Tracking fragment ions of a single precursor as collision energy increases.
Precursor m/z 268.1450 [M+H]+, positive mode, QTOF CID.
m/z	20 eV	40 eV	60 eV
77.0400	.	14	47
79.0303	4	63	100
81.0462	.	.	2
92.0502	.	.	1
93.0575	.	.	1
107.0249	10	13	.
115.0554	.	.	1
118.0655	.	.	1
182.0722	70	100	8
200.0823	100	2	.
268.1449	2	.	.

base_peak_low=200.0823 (C11H10N3O+); base_peak_high=79.0303 (C4H3N2+)
Fragments	200.0823 C11H10N3O+; 182.0722 C11H8N3+; 107.0249 C5H3N2O+; 79.0303 C4H3N2+; 77.0400 C6H5+
Formula	C16H17N3O
Smiles	O=C(c1cnccn1)N(c1ccccc1)C1CCCC1
Name	N-cyclopentyl-N-phenylpyrazine-2-carboxamide
